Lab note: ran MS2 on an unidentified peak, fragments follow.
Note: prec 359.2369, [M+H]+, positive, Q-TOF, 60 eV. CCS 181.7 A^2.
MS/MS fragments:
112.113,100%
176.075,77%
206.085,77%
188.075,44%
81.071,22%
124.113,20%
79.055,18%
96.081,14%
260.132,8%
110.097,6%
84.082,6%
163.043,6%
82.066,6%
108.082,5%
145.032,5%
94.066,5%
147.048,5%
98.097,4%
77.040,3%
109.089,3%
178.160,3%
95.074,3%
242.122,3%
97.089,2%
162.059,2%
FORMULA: C18H34N2O3S
SMILES: O=S1(=O)CCC(O)(CN2CCCC(CN3CCCCCC3)C2)CC1
